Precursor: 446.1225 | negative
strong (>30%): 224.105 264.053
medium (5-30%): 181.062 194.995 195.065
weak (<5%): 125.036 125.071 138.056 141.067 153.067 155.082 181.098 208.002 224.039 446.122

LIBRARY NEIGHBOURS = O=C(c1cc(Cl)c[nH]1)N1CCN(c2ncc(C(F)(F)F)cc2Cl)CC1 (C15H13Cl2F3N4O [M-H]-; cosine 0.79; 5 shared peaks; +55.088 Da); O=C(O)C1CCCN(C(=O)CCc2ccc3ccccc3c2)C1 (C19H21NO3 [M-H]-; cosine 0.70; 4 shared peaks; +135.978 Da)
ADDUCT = [M-H]-
CANDIDATE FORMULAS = C16H26ClF3N3O4P (-0.8 ppm), C18H21ClF3N5O3 (+2.9 ppm), C17H29F3NO3PS2 (+4.3 ppm), C16H17F4N7O4 (+4.4 ppm), C14H19F6N7OS (+4.9 ppm); 250 CHNOPSFCl formulas within 10 ppm
FORMULA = C18H21ClF3N5O3
PRECURSOR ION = C18H20ClF3N5O3-
FRAGMENTS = 224.105 C10H14N3O3-; 194.995 C6H3ClF3N2-; 181.098 C9H13N2O2-; 181.062 C8H9N2O3-; 155.082 C7H11N2O2-
RDBE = 9
SMILES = CCC1(C)NC(=O)N(CC(=O)N2CCN(c3ncc(C(F)(F)F)cc3Cl)CC2)C1=O
INSTRUMENT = Bruker timsTOF Pro 2
COLLISION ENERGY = 40 eV
CCS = 202.0
